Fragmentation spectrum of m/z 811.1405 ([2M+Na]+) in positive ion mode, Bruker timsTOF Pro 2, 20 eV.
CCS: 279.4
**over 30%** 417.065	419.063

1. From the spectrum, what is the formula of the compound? C18H19ClN2O4S
2. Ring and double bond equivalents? 10
